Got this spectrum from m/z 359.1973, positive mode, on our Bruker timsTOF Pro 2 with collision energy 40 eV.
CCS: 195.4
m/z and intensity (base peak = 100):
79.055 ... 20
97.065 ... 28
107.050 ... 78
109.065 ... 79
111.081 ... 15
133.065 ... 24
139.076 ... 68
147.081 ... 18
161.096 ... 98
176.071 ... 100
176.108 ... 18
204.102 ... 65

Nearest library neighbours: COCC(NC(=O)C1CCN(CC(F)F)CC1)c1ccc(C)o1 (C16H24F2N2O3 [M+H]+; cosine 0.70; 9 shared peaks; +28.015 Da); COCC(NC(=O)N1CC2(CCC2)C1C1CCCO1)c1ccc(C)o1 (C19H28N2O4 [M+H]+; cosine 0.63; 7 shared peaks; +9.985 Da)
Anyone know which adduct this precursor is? [M+H]+
Mass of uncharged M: 358.1893
Which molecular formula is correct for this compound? C20H26N2O4
Identify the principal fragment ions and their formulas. 176.071 C10H10NO2+, 161.096 C11H13O+, 109.065 C7H9O+
What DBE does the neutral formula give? 9
Groups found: phenol; methoxy; urea; benzene ring; piperidine; furan
Assigned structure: COCC(NC(=O)N1CCC(c2ccc(O)cc2)CC1)c1ccc(C)o1
